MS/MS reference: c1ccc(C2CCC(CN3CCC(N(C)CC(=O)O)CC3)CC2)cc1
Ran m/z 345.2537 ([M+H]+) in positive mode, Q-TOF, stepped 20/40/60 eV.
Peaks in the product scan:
S, >30%: 256.207; 345.254; 98.097; 91.055
M, 5-30%: 117.071
W, <5%: 105.070; 84.081; 202.159; 129.070; 70.065; 131.086; 95.086
CCS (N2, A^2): 190.4
